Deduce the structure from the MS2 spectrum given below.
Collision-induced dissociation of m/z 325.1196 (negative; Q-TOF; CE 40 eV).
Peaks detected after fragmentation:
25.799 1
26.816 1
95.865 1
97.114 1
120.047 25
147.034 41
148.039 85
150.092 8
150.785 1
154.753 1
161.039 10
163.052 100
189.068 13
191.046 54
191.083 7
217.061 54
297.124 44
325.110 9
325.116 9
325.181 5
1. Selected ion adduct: [M-H]-
2. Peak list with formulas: 297.124 C17H17N2O3-, 217.061 C11H9N2O3-, 191.046 C9H7N2O3-, 163.052 C8H7N2O2-, 148.039 C8H6NO2-
3. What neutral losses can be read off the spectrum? CO (carbon monoxide) to 297.124
4. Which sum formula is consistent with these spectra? C18H18N2O4
5. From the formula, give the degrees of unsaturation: 11
6. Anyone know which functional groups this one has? amide; lactam; phenol; benzene ring
7. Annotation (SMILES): CC(Cc1ccc(O)cc1)NC(=O)c1ccc2c(c1)OCC(=O)N2
